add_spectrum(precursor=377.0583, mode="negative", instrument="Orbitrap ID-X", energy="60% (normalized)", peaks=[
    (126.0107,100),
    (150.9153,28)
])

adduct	[M+Cl]-
neutral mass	342.0884
formula	C17H15ClN4O2
smiles	Cn1nc(CNC(=O)Nc2ccccc2Cl)c2ccccc2c1=O
